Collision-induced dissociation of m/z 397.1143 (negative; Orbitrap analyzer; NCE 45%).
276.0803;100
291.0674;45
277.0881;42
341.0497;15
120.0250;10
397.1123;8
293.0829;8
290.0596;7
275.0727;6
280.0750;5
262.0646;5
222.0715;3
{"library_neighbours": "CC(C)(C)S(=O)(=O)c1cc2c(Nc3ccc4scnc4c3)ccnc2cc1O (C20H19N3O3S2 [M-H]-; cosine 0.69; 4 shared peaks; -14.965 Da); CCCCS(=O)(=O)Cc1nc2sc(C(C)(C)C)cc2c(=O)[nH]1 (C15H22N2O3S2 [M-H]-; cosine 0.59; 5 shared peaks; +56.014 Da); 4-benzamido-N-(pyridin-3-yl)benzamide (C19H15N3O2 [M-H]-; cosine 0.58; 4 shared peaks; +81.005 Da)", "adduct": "[M-H]-", "neutral_mass": "398.1213", "candidate_formulas": "C12H21ClF2N8OS (0.0 ppm), C20H19FN4O2S (+0.8 ppm), C24H24Cl2O (+2.9 ppm); 88 CHNOPSFCl formulas within 5 ppm", "formula": "C20H19FN4O2S", "fragments": "275.0727 C16H8FN4-, 120.0250 C7H3FN-", "smiles": "CC(C)(C)S(=O)(=O)c1ccc2nccc(Nc3n[nH]c4ccc(F)cc34)c2c1"}
